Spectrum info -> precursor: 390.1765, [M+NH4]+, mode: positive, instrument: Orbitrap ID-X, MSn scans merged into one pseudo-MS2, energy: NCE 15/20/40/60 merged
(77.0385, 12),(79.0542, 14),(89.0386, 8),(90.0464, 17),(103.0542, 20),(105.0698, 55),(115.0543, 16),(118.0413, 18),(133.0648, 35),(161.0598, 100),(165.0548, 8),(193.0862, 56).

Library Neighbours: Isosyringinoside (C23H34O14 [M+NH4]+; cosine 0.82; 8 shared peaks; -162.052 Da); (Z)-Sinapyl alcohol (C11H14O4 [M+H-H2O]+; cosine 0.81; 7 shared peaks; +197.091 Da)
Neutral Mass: 372.1420
Formula: C17H24O9
Smiles: COc1cc(C=CCO)cc(OC)c1OC1OC(CO)C(O)C(O)C1O
Name: Syringin
Reported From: Eleutherococcus senticosus, Viscum album, Magnolia obovata and 79 more
